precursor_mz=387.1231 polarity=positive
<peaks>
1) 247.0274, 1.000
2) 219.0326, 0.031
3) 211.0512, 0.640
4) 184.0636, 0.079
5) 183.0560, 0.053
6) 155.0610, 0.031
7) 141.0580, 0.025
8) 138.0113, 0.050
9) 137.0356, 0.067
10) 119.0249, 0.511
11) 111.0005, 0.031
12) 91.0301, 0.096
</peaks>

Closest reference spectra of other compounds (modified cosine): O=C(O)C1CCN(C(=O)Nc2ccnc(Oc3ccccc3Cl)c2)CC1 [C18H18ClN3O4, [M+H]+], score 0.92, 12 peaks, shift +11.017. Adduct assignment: [M+H]+. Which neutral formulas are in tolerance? C13H20F6O6 (-1.5 ppm), C19H19ClN4O3 (+3.3 ppm), C11H20F2N6O5S (-6.7 ppm); 148 CHNOPSFCl formulas within 10 ppm. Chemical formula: C19H19ClN4O3. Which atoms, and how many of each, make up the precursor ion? C19H20ClN4O3+. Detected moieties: lactam, urea, benzene ring, pyridine, aryl chloride. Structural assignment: O=C1CN(C(=O)Nc2ccnc(Oc3ccccc3Cl)c2)CN1CC1CC1. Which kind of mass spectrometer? Bruker timsTOF Pro 2. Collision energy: 60 eV. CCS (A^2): 199.9.
